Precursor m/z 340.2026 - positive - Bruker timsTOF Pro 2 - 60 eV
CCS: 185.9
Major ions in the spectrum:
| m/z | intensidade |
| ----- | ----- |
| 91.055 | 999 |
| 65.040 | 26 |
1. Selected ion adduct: [M+H]+
2. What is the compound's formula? C20H25N3O2
3. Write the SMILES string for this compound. CCC(NC(=O)c1ccncc1)C1CN(Cc2ccccc2)CCO1
